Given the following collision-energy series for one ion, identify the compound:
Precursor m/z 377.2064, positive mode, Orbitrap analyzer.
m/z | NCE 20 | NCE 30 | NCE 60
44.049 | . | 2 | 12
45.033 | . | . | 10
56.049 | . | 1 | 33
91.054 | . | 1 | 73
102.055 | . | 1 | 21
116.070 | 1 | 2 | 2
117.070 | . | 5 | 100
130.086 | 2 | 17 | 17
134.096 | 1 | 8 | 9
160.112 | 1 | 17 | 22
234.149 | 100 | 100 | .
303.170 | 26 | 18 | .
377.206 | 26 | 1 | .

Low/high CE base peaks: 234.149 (C14H20NO2+) / 117.070 (C9H9+).
Question: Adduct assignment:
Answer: [M+H]+
Question: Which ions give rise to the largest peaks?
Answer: 303.170 C17H23N2O3+, 234.149 C14H20NO2+, 160.112 C11H14N+, 130.086 C6H12NO2+, 117.070 C9H9+, 102.055 C4H8NO2+, 91.054 C7H7+, 56.049 C3H6N+
Question: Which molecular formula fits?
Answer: C20H28N2O5
Question: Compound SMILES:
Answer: CCOC(=O)C(CCc1ccccc1)NC(C)C(=O)N1CCCC1C(=O)O
Question: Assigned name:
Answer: enalapril
